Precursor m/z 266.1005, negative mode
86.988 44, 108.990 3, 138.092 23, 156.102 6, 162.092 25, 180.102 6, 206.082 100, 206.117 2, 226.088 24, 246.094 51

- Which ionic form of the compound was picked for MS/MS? [M-H]-
- What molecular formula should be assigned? C11H16F3NO3
- How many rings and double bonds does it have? 3
- Inferred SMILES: O=C(O)CCC1CCCN(C(=O)CC(F)(F)F)C1
- MS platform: Orbitrap ID-X
- Which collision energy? 20% (normalized)
